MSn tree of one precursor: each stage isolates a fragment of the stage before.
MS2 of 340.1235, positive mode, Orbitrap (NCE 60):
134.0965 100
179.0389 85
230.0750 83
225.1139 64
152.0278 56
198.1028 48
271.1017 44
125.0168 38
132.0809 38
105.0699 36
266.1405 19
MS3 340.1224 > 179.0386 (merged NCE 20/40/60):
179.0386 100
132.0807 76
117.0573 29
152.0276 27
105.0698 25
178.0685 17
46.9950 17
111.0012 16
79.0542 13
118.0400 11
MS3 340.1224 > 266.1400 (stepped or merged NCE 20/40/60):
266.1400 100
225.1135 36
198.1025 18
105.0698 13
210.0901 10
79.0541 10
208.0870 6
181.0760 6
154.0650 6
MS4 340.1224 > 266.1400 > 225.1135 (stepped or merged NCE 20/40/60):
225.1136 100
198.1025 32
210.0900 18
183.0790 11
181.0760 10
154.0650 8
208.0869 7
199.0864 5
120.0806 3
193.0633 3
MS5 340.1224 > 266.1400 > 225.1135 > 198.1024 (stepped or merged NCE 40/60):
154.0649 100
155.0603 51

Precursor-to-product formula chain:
C17H18N5OS+ -(C10H11NO)-> C7H7N4S+
Anyone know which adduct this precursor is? [M+H]+. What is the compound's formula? C17H17N5OS. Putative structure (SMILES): Cc1ccc(C)c(NC(=O)CSc2ncnc3nc(C)ncc23)c1.
